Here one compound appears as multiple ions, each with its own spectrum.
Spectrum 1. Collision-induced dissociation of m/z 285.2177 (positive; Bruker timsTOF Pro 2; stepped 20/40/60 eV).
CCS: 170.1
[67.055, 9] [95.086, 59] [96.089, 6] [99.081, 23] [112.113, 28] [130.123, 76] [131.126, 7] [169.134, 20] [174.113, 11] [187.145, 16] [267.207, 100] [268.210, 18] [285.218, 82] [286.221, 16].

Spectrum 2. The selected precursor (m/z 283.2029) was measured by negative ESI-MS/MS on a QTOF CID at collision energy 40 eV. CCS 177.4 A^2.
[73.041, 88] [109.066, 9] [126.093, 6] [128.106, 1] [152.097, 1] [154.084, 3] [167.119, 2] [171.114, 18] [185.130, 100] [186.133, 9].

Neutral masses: 284.2104 from 285.2177 as [M+H]+, 284.2102 from 283.2029 as [M-H]-.
Q: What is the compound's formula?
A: C15H28N2O3
Q: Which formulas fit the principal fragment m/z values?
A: from the [M+H]+ precursor, 267.207 C15H27N2O2+; 130.123 C7H16NO+; 112.113 C7H14N+; 99.081 C6H11O+; 95.086 C7H11+
Q: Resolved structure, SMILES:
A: CC(C)(C)CC(=O)NCC(=O)NC1CCCCC1CO
